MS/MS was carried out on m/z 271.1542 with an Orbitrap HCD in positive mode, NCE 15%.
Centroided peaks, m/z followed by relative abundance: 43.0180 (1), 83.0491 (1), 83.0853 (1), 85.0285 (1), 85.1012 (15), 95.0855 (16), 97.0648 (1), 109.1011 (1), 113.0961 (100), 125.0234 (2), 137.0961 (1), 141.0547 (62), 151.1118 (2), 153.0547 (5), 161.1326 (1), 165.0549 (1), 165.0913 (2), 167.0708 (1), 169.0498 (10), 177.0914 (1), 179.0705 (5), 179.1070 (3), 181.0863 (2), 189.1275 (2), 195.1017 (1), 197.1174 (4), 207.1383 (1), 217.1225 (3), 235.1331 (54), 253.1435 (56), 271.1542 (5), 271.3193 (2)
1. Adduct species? [M+H]+
2. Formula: C14H22O5
3. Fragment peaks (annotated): 253.1435 C14H21O4+; 235.1331 C14H19O3+; 141.0547 C7H9O3+; 113.0961 C7H13O+; 95.0855 C7H11+
4. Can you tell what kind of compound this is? Pyrans / Pyranones and derivatives
5. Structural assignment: Cc1c(O)cc(CC(O)C(C)C(O)C(C)C)oc1=O
